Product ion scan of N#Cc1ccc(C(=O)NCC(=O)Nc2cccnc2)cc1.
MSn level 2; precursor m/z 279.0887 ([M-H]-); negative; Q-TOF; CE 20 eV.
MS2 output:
93.0465 6 C5H5N2-
102.0356 6 C7H4N-
141.0460 17 C9H5N2-
148.0515 3 C7H6N3O-
159.0562 7 C9H7N2O-
176.0469 13 C8H6N3O2-
185.0360 100 C10H5N2O2-
279.0900 60 C15H11N4O2-
Ion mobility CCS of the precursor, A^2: 166.1
